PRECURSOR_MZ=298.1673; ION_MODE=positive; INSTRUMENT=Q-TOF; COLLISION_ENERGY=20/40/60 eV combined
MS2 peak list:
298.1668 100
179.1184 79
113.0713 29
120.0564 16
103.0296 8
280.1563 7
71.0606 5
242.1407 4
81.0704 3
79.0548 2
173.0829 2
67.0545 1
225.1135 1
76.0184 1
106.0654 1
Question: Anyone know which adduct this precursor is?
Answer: [M+H]+
Question: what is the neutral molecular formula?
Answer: C16H19N5O
Question: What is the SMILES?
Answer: C(#N)c1ccc(NC2CCC(Cc3nnc(CC)o3)C2)nc1
